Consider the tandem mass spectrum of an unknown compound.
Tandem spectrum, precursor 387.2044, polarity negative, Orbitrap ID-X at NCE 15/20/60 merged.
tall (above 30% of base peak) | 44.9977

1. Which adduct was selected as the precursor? [M+HCOO]-
2. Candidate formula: C19H26N4O2
3. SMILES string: COc1cccc2c1CCCC(NC(=O)NCCc1cnn(C)c1)C2
